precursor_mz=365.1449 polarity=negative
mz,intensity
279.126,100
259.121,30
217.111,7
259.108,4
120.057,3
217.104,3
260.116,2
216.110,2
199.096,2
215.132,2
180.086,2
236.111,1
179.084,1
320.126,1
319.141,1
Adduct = [M+HCOO]-
Formula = C13H19F3N4O2
Smiles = NC(=O)CC1(O)CCCN(Cc2nccn2CC(F)(F)F)C1
Name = 2-(3-hydroxy-1-{[1-(2,2,2-trifluoroethyl)-1H-imidazol-2-yl]methyl}piperidin-3-yl)acetamide
Instrument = Bruker timsTOF Pro 2
Collision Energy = 20 eV
Ccs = 182.4
